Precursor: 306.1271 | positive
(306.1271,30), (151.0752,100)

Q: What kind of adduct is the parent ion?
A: [M+H]+
Q: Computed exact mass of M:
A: 305.1198
Q: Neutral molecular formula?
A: C15H19N3O2S
Q: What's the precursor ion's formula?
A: C15H20N3O2S+
Q: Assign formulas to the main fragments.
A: 151.0752 C9H11O2+
Q: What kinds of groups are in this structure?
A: methoxy; thioether; benzene ring; pyrimidine
Q: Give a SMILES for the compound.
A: COc1ccc(CNc2nc(SC)ncc2C)c(OC)c1
Q: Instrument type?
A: Orbitrap ID-X
Q: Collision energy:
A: NCE 20
